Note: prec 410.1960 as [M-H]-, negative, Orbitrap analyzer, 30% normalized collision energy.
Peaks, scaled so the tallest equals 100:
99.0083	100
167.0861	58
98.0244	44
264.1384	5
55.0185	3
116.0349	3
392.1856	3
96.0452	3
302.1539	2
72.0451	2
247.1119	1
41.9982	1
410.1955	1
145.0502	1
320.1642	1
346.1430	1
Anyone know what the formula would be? C24H29NO5
Chemical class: Biphenyls and derivatives
What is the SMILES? CCOC(=O)C(C)CC(Cc1ccc(-c2ccccc2)cc1)NC(=O)CCC(=O)O
Substance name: Sacubitril
